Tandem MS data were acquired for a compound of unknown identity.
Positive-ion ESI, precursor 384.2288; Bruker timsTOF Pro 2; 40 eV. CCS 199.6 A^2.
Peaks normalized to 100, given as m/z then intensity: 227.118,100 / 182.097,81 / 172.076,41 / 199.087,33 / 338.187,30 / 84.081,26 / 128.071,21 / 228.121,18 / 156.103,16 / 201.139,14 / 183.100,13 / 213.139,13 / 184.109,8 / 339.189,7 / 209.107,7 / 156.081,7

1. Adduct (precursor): [M+H]+
2. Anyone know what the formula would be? C22H29N3O3
3. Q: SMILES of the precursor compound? CCOC(=O)N1CCCC(C(=O)N2CCC(c3c[nH]c4ccccc34)CC2)C1
